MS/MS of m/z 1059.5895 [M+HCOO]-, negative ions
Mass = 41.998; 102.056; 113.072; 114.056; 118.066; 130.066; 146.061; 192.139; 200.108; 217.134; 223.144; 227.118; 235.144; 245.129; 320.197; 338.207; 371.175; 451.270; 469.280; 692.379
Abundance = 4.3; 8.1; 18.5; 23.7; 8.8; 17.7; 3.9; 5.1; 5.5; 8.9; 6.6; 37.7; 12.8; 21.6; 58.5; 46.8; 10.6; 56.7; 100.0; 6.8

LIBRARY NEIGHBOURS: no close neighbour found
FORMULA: C58H78N8O8
DIAGNOSTIC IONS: 41.998 = cyanate
SMILES: CNC(C)C(=O)NC(C(=O)N1CCCC1C(=O)NC1c2ccccc2CC1OCC#CC#CCOC1Cc2ccccc2C1NC(=O)C1CCCN1C(=O)C(NC(=O)C(C)NC)C1CCCCC1)C1CCCCC1
INSTRUMENT: Orbitrap ID-X, MSn scans merged into one pseudo-MS2
COLLISION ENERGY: merged NCE 15/20/40/60
